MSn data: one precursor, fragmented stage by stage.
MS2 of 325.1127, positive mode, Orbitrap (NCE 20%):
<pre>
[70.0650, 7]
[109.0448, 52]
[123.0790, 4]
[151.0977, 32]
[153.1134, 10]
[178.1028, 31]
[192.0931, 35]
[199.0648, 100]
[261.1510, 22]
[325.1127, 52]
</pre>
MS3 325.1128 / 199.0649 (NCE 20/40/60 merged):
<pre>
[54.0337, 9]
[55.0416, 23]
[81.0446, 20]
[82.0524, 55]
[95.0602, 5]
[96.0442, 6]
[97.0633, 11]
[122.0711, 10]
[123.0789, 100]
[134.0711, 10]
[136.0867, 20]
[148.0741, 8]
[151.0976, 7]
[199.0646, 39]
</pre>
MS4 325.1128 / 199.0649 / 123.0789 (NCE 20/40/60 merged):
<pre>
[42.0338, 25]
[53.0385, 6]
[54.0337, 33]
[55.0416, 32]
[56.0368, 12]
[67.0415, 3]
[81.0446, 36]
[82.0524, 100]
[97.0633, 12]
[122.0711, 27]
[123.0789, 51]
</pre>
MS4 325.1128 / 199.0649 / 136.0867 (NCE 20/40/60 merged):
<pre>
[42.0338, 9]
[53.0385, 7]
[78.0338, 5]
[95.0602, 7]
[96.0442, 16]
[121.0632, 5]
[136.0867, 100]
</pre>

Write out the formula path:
C14H18FN4O2S+, minus C7H7FO gives C7H11N4OS+, minus CH2NOS gives C6H9N3+
C14H18FN4O2S+, minus C7H7FO gives C7H11N4OS+, minus HNOS gives C7H10N3+
adduct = [M+H]+
formula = C14H17FN4O2S
smiles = Cc1nc(C2CCCN2S(=O)(=O)Cc2cccc(F)c2)n[nH]1
name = 3-{1-[(3-FLUOROPHENYL)METHANESULFONYL]PYRROLIDIN-2-YL}-5-METHYL-4H-1,2,4-TRIAZOLE
